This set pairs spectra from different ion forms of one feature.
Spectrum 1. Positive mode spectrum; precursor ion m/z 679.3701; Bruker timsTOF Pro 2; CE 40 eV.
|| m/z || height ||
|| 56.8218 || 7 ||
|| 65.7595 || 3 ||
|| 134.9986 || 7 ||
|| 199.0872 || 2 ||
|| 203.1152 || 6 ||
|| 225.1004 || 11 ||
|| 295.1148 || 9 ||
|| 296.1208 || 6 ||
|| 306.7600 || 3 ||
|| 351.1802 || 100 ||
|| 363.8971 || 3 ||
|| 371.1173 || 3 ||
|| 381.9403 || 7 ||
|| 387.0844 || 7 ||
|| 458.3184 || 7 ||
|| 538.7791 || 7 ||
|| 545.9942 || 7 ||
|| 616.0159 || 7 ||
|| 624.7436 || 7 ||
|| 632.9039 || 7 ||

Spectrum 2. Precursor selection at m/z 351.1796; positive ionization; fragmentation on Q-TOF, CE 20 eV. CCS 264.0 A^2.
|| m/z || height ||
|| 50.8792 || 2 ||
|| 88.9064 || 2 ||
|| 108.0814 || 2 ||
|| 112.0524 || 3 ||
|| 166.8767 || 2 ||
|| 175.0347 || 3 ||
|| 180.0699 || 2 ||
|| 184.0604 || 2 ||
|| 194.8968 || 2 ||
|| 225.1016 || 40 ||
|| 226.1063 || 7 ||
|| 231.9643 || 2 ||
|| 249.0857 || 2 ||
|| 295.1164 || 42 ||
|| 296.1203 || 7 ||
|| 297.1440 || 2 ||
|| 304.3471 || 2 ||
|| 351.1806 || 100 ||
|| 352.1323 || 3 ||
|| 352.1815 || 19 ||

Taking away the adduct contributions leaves 328.1904 from 679.3701 as [2M+Na]+; 328.1904 from 351.1796 as [M+Na]+.
Question: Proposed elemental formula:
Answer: C18H24N4O2
Question: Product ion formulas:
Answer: from the [2M+Na]+ precursor, 351.1802 C18H24N4NaO2+; 225.1004 C12H14N2NaO+
Question: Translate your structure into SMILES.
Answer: CC(Nc1cccc(N2CCCC2=O)c1)c1nc(C(C)(C)C)no1
